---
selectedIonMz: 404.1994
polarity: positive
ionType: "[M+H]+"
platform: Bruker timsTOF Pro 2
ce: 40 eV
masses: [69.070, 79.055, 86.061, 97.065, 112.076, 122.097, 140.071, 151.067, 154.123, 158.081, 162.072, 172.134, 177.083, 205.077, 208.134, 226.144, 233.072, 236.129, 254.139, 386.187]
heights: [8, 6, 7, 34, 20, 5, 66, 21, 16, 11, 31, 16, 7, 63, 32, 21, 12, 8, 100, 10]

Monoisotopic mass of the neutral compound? 403.1907
Possible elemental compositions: C21H26FN3O4 (+3.4 ppm), C29H25NO (-3.7 ppm), C12H30ClN7O6 (-6.2 ppm), C26H26FNO2 (-6.5 ppm), C15H31ClFN3O6 (+8.9 ppm); 95 CHNOPSFCl formulas within 10 ppm
Write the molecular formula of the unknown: C21H26FN3O4
Which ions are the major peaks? 205.077 C11H10FN2O+, 140.071 C7H10NO2+, 97.065 C6H9O+
Which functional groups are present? amide; benzene ring; morpholine; aryl fluoride
Inferred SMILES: Cc1cc(-c2noc(CCC(=O)N3CC(C)OC4(CCOCC4)C3)n2)ccc1F
